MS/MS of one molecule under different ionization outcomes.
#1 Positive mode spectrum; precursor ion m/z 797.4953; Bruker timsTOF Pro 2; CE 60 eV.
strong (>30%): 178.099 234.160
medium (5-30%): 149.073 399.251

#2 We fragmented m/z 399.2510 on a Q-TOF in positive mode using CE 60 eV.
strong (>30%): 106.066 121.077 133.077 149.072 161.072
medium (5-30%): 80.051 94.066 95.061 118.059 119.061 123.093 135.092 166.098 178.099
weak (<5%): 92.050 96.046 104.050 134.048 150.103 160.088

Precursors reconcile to 398.2440 from 797.4953 as [2M+H]+, 398.2437 from 399.2510 as [M+H]+.
{"formula": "C21H30N6O2", "fragments": "from the [2M+H]+ precursor, 399.251 C21H31N6O2+; 234.160 C13H20N3O+; 178.099 C9H12N3O+", "smiles": "CC(NC(=O)NCC1CC(=O)N(C(C)(C)C)C1c1cnn(C)c1)c1cccnc1"}
